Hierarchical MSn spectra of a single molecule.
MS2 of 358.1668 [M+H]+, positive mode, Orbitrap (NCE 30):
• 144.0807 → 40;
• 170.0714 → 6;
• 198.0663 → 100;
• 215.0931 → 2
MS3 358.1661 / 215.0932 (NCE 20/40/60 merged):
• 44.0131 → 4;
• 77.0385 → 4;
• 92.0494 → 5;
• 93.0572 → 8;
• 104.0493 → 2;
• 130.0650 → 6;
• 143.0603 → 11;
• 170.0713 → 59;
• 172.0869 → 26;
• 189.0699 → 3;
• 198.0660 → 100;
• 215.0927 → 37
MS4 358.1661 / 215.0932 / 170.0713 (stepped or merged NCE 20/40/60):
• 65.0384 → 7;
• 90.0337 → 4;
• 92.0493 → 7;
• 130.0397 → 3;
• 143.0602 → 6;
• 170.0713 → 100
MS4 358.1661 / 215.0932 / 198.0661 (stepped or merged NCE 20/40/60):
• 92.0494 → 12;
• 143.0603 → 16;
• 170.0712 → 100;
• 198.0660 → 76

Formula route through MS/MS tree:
C21H20N5O+, minus C10H9N gives C11H11N4O+, minus CH3NO gives C10H8N3+
C21H20N5O+, minus C10H9N gives C11H11N4O+, minus H3N gives C11H8N3O+
1. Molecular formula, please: C21H19N5O
2. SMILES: O=C(NCCc1c[nH]c2ccccc12)c1cccc(Nc2ncccn2)c1
